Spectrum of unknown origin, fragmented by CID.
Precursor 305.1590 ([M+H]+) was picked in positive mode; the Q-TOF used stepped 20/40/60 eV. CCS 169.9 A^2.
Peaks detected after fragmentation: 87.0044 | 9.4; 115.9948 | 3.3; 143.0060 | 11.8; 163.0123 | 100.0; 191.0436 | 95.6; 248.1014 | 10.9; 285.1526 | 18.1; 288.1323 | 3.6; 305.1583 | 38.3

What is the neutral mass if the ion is [M+H]+? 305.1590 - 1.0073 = 304.1517 Da.
Elemental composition C13H19F3N4O (+2.1 ppm, RDBE 5), picked from 23 formulas within 10 ppm.
Reading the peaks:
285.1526 C13H19F2N4O+, loss of hydrogen fluoride (FH)
248.1014 C10H13F3N3O+, loss of C3H7N
191.0436 C7H6F3N2O+, loss of C6H14N2
163.0123 C5H2F3N2O+, loss of C8H18N2
143.0060 C5HF2N2O+, loss of C8H19FN2
Fragment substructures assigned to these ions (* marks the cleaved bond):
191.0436 *C(=O)c1cnn(CC)c1C(F)(F)F
163.0123 *C(=O)c1cnn(*)c1C(F)(F)F
Structure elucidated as CCn1ncc(C(=O)N2CC(C)NC(C)C2)c1C(F)(F)F; its formula is C13H19F3N4O.
